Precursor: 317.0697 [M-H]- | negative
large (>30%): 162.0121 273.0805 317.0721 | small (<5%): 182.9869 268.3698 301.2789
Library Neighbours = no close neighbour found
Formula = C16H15ClN2O3
Precursor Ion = C16H14ClN2O3-
Fragments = 273.0805 C15H14ClN2O-, 162.0121 C9H5ClN-
Smiles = O=C(O)C1CCCN(C(=O)c2cc(Cl)cc3cccnc23)C1
Instrument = Bruker timsTOF Pro 2
Collision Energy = 20 eV
Ccs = 182.4
